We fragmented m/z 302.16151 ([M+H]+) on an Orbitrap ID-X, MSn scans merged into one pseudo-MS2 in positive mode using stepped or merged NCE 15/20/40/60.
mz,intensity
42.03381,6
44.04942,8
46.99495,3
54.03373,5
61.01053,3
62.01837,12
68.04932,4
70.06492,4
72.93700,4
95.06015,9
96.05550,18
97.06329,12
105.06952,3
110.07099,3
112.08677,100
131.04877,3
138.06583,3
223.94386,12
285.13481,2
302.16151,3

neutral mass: 301.1539
precursor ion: C15H20N5O2+
fragments: 112.08677 C5H10N3+, 97.06329 C4H7N3+, 96.05550 C4H6N3+, 95.06015 C5H7N2+, 44.04942 C2H6N+
formula: C15H19N5O2
rdbe: 9
groups: amide, urea, benzene ring, pyrazole
smiles: Cc1cn(C)nc1NC(=O)NCCc1cccc(C(N)=O)c1
name: 3-(2-{[(1,4-dimethyl-1H-pyrazol-3-yl)carbamoyl]amino}ethyl)benzamide
